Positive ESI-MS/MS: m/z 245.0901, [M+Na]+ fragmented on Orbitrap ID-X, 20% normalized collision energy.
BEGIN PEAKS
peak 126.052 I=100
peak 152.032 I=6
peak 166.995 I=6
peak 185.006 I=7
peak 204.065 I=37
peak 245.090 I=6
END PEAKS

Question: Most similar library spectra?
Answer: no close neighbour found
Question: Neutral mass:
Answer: 222.1004
Question: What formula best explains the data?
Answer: C11H14N2O3
Question: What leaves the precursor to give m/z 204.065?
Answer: H4NNa
Question: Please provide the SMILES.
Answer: CC(C)(NC(=O)Nc1ccccc1)C(=O)O
Question: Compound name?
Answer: 2-methyl-2-[(phenylcarbamoyl)amino]propanoic acid
